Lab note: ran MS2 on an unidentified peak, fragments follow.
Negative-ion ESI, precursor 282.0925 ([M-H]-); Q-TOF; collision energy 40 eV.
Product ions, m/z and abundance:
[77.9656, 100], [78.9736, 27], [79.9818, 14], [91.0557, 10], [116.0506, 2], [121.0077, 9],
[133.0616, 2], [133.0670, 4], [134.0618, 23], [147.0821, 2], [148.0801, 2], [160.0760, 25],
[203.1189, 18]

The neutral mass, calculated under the [M-H]- assumption, is 282.0925 + 1.0073 = 283.0998 Da.
10 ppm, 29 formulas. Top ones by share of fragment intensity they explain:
C9H18FN3O4S -1.5 ppm, 99%
C12H17N3O3S +2.5 ppm, 100%
C10H22NO4PS -3.3 ppm, 61%
C11H22ClNO3S -3.9 ppm, 68%
C9H21N3O3S2 -9.4 ppm, 65%
Result: C12H17N3O3S (+2.5 ppm, RDBE 6). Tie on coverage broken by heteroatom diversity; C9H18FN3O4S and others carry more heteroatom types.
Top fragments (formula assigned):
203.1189 C12H15N2O-, loss of HNO2S
160.0760 C10H10NO-, loss of C2H6N2O2S
134.0618 C8H8NO-, loss of C4H8N2O2S
91.0557 C7H7-, loss of C5H9N3O3S
79.9818 H2NO2S-, loss of C12H14N2O
78.9736 HNO2S-, loss of C12H15N2O
77.9656 NO2S-, loss of C12H16N2O
Candidate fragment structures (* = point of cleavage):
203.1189 *N1CCN(C(=O)c2cccc(C)c2)CC1
134.0618 *N(*)C(=O)c1cccc(C)c1
91.0557 *c1cccc(C)c1
79.9818 *S(N)(=O)=O
Assigned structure Cc1cccc(C(=O)N2CCN(S(N)(=O)=O)CC2)c1; molecular formula C12H17N3O3S.
